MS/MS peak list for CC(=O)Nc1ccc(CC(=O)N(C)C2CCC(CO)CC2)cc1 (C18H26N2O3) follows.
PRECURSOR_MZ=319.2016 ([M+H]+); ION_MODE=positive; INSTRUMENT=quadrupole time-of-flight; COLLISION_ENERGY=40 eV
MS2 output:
strong (>30%): 106.065 148.076 176.071
medium (5-30%): 67.054 95.086 134.060
weak (<5%): 93.070 107.050 144.139 207.112
Ion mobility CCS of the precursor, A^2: 185.9
